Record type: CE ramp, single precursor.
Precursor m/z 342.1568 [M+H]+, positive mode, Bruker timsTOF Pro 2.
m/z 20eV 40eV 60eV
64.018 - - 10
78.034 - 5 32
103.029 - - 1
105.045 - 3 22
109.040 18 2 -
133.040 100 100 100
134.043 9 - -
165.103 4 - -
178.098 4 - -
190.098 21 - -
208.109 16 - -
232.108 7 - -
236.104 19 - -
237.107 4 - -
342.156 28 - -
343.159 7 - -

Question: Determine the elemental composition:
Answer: C17H19N5O3
Question: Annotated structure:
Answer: CC1CN(C(=O)c2ccc(C#N)n2C)CC(c2nc(C3CC3)no2)O1
